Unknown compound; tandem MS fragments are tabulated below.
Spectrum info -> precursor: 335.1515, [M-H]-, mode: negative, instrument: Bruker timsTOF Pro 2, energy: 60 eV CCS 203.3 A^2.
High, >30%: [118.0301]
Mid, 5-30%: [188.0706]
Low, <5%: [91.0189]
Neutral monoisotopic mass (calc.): 336.1586. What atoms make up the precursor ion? C19H19N4O2-. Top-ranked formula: C19H20N4O2. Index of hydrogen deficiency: 12. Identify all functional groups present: amide, methoxy, benzene ring. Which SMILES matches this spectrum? O=C(Cc1ccc(C)cc1)NCc1n[nH]c(-c2ccc(OC)cc2)n1.
